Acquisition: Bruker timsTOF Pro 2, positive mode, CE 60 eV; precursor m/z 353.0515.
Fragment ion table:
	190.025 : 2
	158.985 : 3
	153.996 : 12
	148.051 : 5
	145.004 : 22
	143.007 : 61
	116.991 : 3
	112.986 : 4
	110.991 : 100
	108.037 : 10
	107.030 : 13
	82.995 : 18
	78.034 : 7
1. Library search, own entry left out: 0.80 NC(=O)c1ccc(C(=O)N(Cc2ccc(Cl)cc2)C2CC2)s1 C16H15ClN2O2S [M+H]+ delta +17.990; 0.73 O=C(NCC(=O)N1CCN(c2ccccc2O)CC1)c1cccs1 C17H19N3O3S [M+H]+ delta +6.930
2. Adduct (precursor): [M+H]+
3. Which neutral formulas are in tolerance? C16H14ClFN2O2S (-1.8 ppm), C18H15Cl2FO2 (+2.6 ppm), C12H16O10S (-6.2 ppm), C11H14ClFN4O4S (+9.6 ppm); 144 CHNOPSFCl formulas within 10 ppm
4. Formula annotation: C16H14ClFN2O2S
5. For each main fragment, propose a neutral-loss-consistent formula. 143.007 C7H5ClF+; 107.030 C7H4F+; 82.995 C4H3S+
6. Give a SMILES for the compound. NC(=O)c1ccc(C(=O)N(Cc2c(F)cccc2Cl)C2CC2)s1
7. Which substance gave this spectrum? N2-[(2-chloro-6-fluorophenyl)methyl]-N2-cyclopropylthiophene-2,5-dicarboxamide
